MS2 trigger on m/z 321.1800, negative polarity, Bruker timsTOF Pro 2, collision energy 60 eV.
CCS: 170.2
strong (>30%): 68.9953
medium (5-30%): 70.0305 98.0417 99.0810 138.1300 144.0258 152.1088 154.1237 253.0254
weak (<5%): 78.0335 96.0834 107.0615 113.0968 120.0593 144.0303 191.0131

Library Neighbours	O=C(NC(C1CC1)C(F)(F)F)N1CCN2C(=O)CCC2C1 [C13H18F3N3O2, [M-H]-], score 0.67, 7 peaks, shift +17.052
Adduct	[M-H]-
Formula	C15H25F3N2O2
Fragments	154.1237 C9H16NO-, 138.1300 C9H16N-, 107.0615 C6H7N2-, 99.0810 C6H11O-, 98.0417 C5H5FN-, 78.0335 C5H4N-, 70.0305 C3H4NO-, 68.9953 CF3-
Smiles	CC(C)(C)C1CCN(C(=O)NC(C2CC2)C(F)(F)F)CC1O
